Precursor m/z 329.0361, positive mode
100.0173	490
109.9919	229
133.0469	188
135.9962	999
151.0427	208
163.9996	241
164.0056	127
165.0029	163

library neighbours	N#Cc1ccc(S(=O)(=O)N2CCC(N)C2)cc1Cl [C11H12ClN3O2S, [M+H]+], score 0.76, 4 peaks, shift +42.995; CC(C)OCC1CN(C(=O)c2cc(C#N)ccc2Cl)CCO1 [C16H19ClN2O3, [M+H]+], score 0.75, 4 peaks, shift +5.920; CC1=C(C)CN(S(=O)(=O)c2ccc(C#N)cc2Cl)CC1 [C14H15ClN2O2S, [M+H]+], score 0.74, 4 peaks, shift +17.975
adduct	[M+H]+
neutral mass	328.0285
formula	C13H13ClN2O4S
precursor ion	C13H14ClN2O4S+
fragments	163.9996 C4H6NO4S+; 135.9962 C7H3ClN+; 109.9919 CH4NO3S+; 100.0173 C7H2N+
rdbe	8
groups	carboxylic acid; nitrile; sulfonamide; benzene ring; aryl chloride
smiles	O=S(=O)(c1ccc(Cl)cc1C#N)N(CC(=O)O)C1CCC1
name	2-(N-cyclobutyl-4-chloro-2-cyanobenzenesulfonamido)acetic acid
instrument	Bruker timsTOF Pro 2
collision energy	60 eV
ccs	169.5
